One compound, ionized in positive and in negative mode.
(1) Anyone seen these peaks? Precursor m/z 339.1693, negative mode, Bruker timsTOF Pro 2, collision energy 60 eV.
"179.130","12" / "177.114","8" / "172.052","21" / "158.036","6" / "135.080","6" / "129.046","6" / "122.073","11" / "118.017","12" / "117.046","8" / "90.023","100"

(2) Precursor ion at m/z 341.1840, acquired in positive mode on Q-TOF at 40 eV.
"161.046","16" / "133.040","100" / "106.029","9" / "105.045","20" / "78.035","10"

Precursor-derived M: 340.1766 from 339.1693 as [M-H]-; 340.1767 from 341.1840 as [M+H]+.
Formula	C16H20N8O
Fragments	from the [M-H]- precursor, 179.130 C9H15N4-, 172.052 C9H6N3O-, 122.073 C6H8N3-, 117.046 C7H5N2-, 90.023 C5H2N2-
Smiles	CCc1nc(C2CCN(C(=O)c3cnc4c(c3)nnn4C)CC2)n[nH]1
Name	4-(5-ethyl-1H-1,2,4-triazol-3-yl)-1-{3-methyl-3H-[1,2,3]triazolo[4,5-b]pyridine-6-carbonyl}piperidine
